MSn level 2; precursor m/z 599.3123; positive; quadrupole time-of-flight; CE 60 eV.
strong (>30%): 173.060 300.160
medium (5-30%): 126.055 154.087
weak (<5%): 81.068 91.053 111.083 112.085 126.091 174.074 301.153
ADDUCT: [2M+H]+
NEUTRAL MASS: 299.1521
FORMULA: C18H21NO3
GROUPS: amide; benzene ring; pyrrolidine; furan
SMILES: Cc1cc2occ(C(=O)N3CCC4(CCOC4)C3)c2cc1C
NAME: 7-(5,6-dimethyl-1-benzofuran-3-carbonyl)-2-oxa-7-azaspiro[4.4]nonane
